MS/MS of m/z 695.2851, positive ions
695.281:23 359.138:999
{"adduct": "[2M+Na]+", "formula": "C20H20N2O3", "fragments": "359.138 C20H20N2NaO3+", "instrument": "Bruker timsTOF Pro 2", "collision_energy": "20 eV", "ccs": "244.7"}
